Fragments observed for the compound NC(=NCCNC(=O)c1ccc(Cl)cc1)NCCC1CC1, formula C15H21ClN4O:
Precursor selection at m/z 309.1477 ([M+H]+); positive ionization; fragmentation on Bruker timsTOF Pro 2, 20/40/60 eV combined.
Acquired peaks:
strong (>30%): 111.0004 138.9959 182.0380 309.1480
medium (5-30%): 128.1192 199.0643 292.1218
weak (<5%): 224.0593
Collision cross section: 181.0
